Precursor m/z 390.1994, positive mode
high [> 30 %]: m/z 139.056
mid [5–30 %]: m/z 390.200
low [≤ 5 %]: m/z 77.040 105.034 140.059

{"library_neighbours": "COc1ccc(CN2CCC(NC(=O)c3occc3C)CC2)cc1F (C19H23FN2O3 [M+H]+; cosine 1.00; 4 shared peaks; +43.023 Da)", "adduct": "[M+H]+", "formula": "C21H25F2N3O2", "fragments": "105.034 C7H5O+", "smiles": "COc1ccc(CNCCC(=O)N2CCN(c3ccc(F)cc3)CC2)cc1F", "instrument": "Bruker timsTOF Pro 2", "collision_energy": "stepped 20/40/60 eV", "ccs": "200.4"}
